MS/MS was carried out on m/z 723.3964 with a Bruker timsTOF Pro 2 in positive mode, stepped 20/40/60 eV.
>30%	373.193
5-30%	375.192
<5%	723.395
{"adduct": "[2M+Na]+", "formula": "C19H30N2O2S"}
